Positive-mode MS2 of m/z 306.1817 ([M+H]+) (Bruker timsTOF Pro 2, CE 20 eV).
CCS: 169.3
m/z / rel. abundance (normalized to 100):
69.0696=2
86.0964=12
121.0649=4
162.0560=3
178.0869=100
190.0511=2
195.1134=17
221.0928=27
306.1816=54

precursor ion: C16H24N3O3+
formula: C16H23N3O3
smiles: CNC(=O)COc1cccc(CNC(=O)NCC2CC2C)c1
